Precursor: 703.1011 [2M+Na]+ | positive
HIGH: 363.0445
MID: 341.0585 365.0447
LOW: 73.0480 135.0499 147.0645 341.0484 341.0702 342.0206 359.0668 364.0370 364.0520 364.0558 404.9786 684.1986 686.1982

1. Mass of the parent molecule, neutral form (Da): 340.0551
2. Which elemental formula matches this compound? C14H16N2O4S2
3. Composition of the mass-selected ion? C28H32N4NaO8S4+
4. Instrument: Bruker timsTOF Pro 2
5. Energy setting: 20/40/60 eV combined
6. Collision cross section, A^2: 241.0
